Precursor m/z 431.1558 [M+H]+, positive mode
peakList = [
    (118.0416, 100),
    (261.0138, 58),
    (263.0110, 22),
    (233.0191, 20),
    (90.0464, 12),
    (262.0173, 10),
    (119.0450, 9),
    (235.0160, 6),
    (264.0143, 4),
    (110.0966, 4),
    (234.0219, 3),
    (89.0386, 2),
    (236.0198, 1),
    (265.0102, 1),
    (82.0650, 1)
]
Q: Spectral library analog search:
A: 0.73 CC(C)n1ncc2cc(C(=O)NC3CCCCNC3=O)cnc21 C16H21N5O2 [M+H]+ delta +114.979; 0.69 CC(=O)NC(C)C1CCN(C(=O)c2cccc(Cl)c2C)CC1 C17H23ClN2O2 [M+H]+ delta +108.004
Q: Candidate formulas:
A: C23H27ClN2O2S (+0.8 ppm), C14H28Cl2N6O5 (-3.0 ppm), C21H23F5N2S (-3.9 ppm); 209 CHNOPSFCl formulas within 10 ppm
Q: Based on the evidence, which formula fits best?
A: C23H27ClN2O2S
Q: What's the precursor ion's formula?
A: C23H28ClN2O2S+
Q: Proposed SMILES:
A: CCCNC(=O)C1CCN(C(=O)c2ccc(CSc3ccc(Cl)cc3)cc2)CC1
Q: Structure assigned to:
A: 1-(4-{[(4-chlorophenyl)sulfanyl]methyl}benzoyl)-N-propylpiperidine-4-carboxamide
Q: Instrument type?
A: Bruker timsTOF Pro 2
Q: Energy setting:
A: 40 eV
Q: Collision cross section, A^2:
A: 205.7
